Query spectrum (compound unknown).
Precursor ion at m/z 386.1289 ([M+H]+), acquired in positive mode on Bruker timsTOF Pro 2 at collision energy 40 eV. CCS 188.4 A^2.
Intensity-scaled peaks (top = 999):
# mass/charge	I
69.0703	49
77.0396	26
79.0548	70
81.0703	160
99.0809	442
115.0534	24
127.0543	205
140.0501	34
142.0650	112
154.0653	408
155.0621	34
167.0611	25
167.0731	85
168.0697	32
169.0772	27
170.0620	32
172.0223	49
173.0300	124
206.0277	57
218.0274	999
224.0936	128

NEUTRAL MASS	385.1209
PRECURSOR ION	C18H20N5O3S+
FORMULA	C18H19N5O3S
GROUPS	aniline nitrogen, sulfonamide, benzene ring
SMILES	O=S1(=O)c2cccc3cccc(c23)N1Cc1nnnn1CC1CCOCC1
